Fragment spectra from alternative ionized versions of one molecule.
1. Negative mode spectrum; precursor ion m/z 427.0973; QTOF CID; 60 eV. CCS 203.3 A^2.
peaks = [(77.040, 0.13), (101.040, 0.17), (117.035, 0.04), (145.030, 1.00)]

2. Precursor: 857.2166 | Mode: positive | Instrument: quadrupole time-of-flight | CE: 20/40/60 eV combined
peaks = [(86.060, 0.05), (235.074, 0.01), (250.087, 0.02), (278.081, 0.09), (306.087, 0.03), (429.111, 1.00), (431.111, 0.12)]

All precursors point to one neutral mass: 428.1046 from 427.0973 as [M-H]-, 428.1047 from 857.2166 as [2M+H]+.
1. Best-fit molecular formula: C21H20N2O6S
2. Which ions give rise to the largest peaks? from the [2M+H]+ precursor, 429.111 C21H21N2O6S+; 278.081 C17H12NO3+; 86.060 C4H8NO+
3. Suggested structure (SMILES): Cc1ccc(NC(=O)c2cc(=O)c3ccccc3o2)cc1S(=O)(=O)N1CCOCC1
